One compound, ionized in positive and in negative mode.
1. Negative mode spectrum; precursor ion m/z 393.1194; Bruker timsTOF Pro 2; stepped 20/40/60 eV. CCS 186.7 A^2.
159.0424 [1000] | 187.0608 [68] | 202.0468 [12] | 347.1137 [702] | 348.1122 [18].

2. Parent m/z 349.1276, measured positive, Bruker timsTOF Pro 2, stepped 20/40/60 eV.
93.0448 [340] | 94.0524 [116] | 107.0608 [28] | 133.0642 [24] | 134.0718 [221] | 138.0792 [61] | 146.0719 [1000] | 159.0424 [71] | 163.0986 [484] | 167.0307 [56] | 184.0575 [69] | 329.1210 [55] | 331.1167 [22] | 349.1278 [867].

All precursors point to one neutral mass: 348.1212 from 393.1194 as [M+HCOO]-; 348.1203 from 349.1276 as [M+H]+.
State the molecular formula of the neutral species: C17H15F3N4O. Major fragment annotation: from the [M+HCOO]- precursor, 347.1137 C17H14F3N4O-, 187.0608 C9H7N4O-, 159.0424 C8H6F3-. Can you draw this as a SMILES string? O=C(Cc1cccc(C(F)(F)F)c1)NCCc1nnc2ccccn12.
